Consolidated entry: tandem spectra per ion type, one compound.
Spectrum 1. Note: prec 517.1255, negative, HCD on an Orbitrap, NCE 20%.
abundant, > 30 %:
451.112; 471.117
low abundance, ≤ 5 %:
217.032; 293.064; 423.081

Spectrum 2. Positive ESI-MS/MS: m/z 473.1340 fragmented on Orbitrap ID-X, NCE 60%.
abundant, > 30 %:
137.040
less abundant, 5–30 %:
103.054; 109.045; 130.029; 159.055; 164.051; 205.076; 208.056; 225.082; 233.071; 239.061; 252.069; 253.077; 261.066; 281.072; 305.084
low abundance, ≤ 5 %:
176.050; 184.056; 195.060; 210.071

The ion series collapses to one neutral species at 472.1273 from 517.1255 as [M+HCOO]-, 472.1267 from 473.1340 as [M+H]+.
1. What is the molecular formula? C22H16F4N6O2
2. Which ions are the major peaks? from the [M+H]+ precursor, 281.072 C16H10FN2O2+; 261.066 C16H9N2O2+; 253.077 C15H10FN2O+; 137.040 C8H6FO+; 109.045 C7H6F+
3. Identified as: Fluzoparib
4. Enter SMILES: O=C(c1cc(Cc2n[nH]c(=O)c3ccccc23)ccc1F)N1CCn2nc(C(F)(F)F)nc2C1
